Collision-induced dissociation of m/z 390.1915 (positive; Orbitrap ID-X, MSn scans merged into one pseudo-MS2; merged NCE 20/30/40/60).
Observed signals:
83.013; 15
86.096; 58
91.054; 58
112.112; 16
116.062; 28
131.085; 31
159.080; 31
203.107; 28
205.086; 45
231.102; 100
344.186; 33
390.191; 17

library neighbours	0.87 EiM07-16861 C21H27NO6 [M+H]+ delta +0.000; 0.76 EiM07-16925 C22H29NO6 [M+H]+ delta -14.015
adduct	[M+H]+
candidate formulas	C14H27N7O4S (-0.8 ppm), C21H27NO6 (+1.0 ppm), C13H31N3O8S (+2.7 ppm), C16H27F4NO5 (+4.3 ppm); 39 CHNOPSFCl formulas within 5 ppm
formula	C21H27NO6
class	Organic acids and derivatives / Carboxylic acids and derivatives
groups	carboxylic acid; amide; benzene ring
smiles	C(=O)(NC(CC(C)C)C(=O)O)C(C)Oc1ccc2c(C)c(C)c(=O)oc2c1C
